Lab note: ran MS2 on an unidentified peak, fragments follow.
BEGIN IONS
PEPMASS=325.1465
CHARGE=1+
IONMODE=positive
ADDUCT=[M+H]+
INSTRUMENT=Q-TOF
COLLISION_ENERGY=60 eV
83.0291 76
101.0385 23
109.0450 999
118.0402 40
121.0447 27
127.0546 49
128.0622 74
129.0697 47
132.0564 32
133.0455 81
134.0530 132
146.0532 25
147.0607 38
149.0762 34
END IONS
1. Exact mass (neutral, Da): 324.1386
2. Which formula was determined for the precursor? C18H18FN4O+
3. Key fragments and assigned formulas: 134.0530 C9H7F+; 133.0455 C9H6F+; 129.0697 C10H9+; 127.0546 C10H7+; 109.0450 C7H6F+
4. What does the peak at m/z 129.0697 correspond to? C10H9+
5. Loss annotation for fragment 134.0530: C9H11N4O
6. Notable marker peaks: 109.0450 = fluorobenzyl
7. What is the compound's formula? C18H17FN4O
8. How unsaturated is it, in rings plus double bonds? 12
9. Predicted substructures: amide; benzene ring; imidazole; aryl fluoride
10. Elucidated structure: CN(C(=O)c1nccn2ccnc12)C(c1ccc(F)cc1)C1CC1
